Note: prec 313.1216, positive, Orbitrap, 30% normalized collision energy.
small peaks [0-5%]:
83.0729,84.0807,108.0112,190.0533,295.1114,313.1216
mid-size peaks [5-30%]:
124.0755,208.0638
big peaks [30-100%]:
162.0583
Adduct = [M+H]+
Candidate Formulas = C14H20N2O4S (-0.2 ppm), C12H22F2N2OS2 (+0.5 ppm), C14H26ClFS2 (-1.7 ppm), C14H17F5O2 (-1.8 ppm), C7H17F5N6S (-4.0 ppm); 24 CHNOPSFCl formulas within 5 ppm
Formula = C14H20N2O4S
Fragments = 162.0583 C6H12NO2S+, 124.0755 C7H10NO+, 84.0807 C5H10N+
Smiles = COc1ccccc1NC(=O)C1CCCN(S(C)(=O)=O)C1
